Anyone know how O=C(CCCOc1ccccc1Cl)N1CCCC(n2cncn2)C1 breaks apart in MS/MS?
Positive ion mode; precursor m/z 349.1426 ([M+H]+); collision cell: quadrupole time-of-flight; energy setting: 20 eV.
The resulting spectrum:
**MID [5–30 %]** 152.107 153.114 197.037
**HIGH [> 30 %]** 84.081 221.140 280.110 349.143
CCS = 168.4
